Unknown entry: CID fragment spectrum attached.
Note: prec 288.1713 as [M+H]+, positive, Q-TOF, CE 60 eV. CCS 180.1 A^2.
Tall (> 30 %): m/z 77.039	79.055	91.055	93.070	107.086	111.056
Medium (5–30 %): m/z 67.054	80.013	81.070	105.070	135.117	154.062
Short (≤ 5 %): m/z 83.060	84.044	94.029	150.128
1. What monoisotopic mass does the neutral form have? 287.1634
2. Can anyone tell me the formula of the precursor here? C16H22N3O2+
3. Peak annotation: 93.070 C7H9+; 91.055 C7H7+; 77.039 C6H5+
4. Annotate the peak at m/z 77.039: C6H5+
5. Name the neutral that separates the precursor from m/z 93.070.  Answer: C9H13N3O2
6. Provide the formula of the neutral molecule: C16H21N3O2
7. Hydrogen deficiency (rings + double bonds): 8
8. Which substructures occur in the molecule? amide
9. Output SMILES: c1(=O)ccc(C(=O)NC2CC3CC2C2CCCC32)nn1C
10. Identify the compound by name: 1-methyl-6-oxo-N-{tricyclo[5.2.1.0,2,6]decan-8-yl}-1,6-dihydropyridazine-3-carboxamide
